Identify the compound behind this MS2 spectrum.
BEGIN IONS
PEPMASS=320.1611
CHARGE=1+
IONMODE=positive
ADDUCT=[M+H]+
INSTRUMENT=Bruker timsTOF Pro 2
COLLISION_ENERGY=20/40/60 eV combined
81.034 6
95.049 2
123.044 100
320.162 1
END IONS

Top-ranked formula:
C16H21N3O4
Deduced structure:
Cc1cc(C(=O)N2CCOCC2c2nnc(C(C)C)o2)c(C)o1
